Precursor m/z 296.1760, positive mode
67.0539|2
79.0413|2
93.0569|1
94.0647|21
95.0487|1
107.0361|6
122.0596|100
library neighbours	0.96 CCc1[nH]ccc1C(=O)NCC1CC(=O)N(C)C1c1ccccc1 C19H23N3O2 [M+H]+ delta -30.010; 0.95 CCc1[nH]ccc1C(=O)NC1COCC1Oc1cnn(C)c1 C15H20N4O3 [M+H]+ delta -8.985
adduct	[M+H]+
formula	C18H21N3O
smiles	CCc1[nH]ccc1C(=O)N1CCN(C2CC2)c2ccccc21
instrument	Orbitrap ID-X
collision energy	merged NCE 15/20/60
